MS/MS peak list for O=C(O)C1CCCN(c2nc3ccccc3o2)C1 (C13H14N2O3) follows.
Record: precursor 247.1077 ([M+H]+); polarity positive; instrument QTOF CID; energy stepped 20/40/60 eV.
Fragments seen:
peaks = [
    (77.0386,61),
    (94.0655,76),
    (133.0505,69),
    (135.0557,52),
    (136.0398,290),
    (147.0558,154),
    (161.0711,47),
    (173.0714,254),
    (201.1029,113),
    (211.0870,49),
    (229.0977,323),
    (247.1083,1000)
]
CCS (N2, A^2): 150.8
